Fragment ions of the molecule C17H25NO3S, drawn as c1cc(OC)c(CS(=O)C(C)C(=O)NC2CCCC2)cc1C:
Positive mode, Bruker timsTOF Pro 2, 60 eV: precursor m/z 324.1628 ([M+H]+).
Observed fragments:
105.0709,100 C8H9+
79.0546,58 C6H7+
77.0389,37 C6H5+
103.0551,29 C8H7+
91.0560,3
107.0868,2 C8H11+
102.0465,2 C8H6+
Collision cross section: 173.6
